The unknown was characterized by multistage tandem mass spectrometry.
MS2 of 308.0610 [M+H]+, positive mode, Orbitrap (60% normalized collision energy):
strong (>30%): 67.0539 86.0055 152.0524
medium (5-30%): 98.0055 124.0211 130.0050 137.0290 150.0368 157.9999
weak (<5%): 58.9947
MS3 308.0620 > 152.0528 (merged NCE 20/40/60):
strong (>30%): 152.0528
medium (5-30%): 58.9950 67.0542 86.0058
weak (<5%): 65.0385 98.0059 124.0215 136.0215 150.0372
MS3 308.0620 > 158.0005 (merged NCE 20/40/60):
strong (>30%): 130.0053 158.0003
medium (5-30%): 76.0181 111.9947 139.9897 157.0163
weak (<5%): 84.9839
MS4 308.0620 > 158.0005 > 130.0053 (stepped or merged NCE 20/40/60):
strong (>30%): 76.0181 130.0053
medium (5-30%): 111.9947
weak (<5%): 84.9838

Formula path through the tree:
C14H15ClN3OS+ -(C6H5ClN2O)-> C8H10NS+
Which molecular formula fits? C14H14ClN3OS. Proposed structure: O=C(NC1(c2nccs2)CCCC1)c1ncccc1Cl.
